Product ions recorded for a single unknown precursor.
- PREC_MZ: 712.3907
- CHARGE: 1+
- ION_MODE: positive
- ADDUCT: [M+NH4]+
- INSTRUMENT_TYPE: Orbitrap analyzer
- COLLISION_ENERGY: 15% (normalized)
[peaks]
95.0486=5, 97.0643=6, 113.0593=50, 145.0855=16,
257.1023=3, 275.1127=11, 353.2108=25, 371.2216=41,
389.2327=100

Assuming [M+NH4]+, subtracting the adduct gives 712.3907 - 18.0338 = 694.3569 Da for the neutral.
How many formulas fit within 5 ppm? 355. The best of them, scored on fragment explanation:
C38H48F6N2O3 -0.1 ppm, 100%
C32H51ClN8O7 -0.1 ppm, 100%
C31H51N8O8P +0.2 ppm, 100%
C36H45F3N8O3 +0.3 ppm, 100%
C36H54O13 +0.6 ppm, 100%
Result: C36H54O13 (+0.6 ppm, RDBE 10). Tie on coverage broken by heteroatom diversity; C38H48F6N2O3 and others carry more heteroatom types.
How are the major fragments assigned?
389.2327 C23H33O5+, loss of C13H25NO8
371.2216 C23H31O4+, loss of C13H27NO9
353.2108 C23H29O3+, loss of C13H29NO10
145.0855 C7H13O3+, loss of C29H45NO10
113.0593 C6H9O2+, loss of C30H49NO11
These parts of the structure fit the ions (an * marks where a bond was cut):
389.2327 *OC1CCC2(C=O)C(CCC3C2CCC2(C)C(C4=CC(=O)OC4)CCC32O)C1
371.2216 *C1CCC2(C=O)C(CCC3C2CCC2(C)C(C4=CC(=O)OC4)CCC32O)C1
353.2108 *C1CCC2(C=O)C(CCC3C2CCC2(C)C(C4=CC(=O)OC4)CCC32*)C1
113.0593 *CC(*)C1=CC(=O)OC1
The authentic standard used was Boivinide c, C36H54O13, SMILES C1CC2CC(OC3CC(OC)C(OC4OC(CO)C(O)C(O)C4O)C(C)O3)CCC2(C=O)C2CCC3(C)C(C4=CC(=O)OC4)CCC3(O)C12.
From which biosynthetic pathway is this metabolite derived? Terpenoids; Steroids
Has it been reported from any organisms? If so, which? Strophanthus boivinii
